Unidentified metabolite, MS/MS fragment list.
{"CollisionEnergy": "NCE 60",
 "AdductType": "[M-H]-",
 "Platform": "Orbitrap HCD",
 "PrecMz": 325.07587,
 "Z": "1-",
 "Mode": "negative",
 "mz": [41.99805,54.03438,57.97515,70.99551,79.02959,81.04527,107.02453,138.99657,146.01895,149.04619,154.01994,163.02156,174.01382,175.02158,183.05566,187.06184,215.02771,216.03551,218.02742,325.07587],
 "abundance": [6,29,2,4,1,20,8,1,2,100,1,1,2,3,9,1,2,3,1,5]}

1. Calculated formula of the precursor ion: C16H13N4O2S-
2. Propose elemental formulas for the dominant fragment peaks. 216.03551 C11H8N2OS-; 107.02453 C5H3N2O-; 81.04527 C4H5N2-; 41.99805 CNO-
3. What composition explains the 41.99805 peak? CNO-
4. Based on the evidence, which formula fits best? C16H14N4O2S
5. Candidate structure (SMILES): c1cccc(-c2nc(NC(=O)c3ccnn3C)sc2C(C)=O)c1
